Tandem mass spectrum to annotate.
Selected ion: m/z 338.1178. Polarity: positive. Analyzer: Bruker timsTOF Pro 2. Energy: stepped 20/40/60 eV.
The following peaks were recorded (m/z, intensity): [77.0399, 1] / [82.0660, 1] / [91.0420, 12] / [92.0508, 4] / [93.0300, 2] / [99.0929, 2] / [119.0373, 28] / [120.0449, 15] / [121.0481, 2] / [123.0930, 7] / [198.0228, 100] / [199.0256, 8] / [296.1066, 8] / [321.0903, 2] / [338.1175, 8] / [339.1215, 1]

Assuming [M+H]+, what neutral mass results? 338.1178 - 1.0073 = 337.1105 Da.
Within 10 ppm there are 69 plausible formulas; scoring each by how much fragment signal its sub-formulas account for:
C12H20FN3O5S -0.7 ppm, 99%
C10H14F3N7O3 -1.5 ppm, 99%
C15H19N3O4S +2.7 ppm, 99%
Fragment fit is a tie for C15H19N3O4S and C10H14F3N7O3. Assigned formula C15H19N3O4S (+2.7 ppm, RDBE 8).
Key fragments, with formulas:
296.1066 C13H18N3O3S+, loss of C2H2O
198.0228 C8H8NO3S+, loss of C7H12N2O
123.0930 C7H11N2+, loss of C8H9NO4S
120.0449 C7H6NO+, loss of C8H14N2O3S
119.0373 C7H5NO+, loss of C8H15N2O3S
92.0508 C6H6N+, loss of C9H14N2O4S
91.0420 C6H5N+, loss of C9H15N2O4S
Result: N-(4-{4-oxo-3,9-diazabicyclo[4.2.1]nonane-9-carbonyl}phenyl)methanesulfonamide | C15H19N3O4S | CS(=O)(=O)Nc1ccc(C(=O)N2C3CCC2CC(=O)NC3)cc1
